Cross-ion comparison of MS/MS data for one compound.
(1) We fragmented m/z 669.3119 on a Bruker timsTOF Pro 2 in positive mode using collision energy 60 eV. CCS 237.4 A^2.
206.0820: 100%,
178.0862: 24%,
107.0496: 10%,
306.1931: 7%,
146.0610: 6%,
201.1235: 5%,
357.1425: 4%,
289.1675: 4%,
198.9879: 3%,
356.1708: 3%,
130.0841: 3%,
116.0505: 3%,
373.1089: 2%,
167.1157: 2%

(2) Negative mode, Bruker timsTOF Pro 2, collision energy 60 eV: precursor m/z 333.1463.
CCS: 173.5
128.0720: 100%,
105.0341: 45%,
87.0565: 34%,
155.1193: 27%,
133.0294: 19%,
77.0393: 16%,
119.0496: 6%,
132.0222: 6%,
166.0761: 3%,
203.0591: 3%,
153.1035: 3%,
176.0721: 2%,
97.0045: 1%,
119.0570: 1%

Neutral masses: 334.1523 from 669.3119 as [2M+H]+, 334.1536 from 333.1463 as [M-H]-.
Question: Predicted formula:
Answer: C17H22N2O5
Question: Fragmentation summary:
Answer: from the [M-H]- precursor, 155.1193 C8H15N2O-, 133.0294 C8H5O2-, 128.0720 C6H10NO2-, 105.0341 C7H5O-, 87.0565 C3H7N2O-
Question: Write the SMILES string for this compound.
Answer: CN(CC(=O)N1CCCC(C(=O)O)C1)C(=O)Cc1ccc(O)cc1
Question: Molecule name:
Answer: 1-{2-[2-(4-hydroxyphenyl)-N-methylacetamido]acetyl}piperidine-3-carboxylic acid
